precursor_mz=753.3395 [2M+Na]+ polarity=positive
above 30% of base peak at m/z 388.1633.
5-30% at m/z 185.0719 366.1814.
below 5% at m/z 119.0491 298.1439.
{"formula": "C21H23N3O3", "precursor_ion": "C42H46N6NaO6+", "smiles": "CCOc1ccc(OCC)c(NC(=O)c2ccc(Cn3cccn3)cc2)c1", "instrument": "Bruker timsTOF Pro 2", "collision_energy": "stepped 20/40/60 eV", "ccs": "278.8"}
